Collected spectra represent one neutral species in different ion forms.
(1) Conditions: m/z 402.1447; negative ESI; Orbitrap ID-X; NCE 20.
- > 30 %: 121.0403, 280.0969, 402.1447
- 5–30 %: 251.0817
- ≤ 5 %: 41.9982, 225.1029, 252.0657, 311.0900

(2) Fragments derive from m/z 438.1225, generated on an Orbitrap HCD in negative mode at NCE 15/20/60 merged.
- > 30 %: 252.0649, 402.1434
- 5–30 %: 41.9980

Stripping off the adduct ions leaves 403.1520 from 402.1447 as [M-H]-; 403.1531 from 438.1225 as [M+Cl]-.
FORMULA: C23H21N3O4
FRAGMENTS: from the [M+Cl]- precursor, 41.9980 CNO-
SMILES: O=C(NC(Cc1ccccc1)C(=O)Nc1ccc2c(c1)OCCO2)c1cccnc1
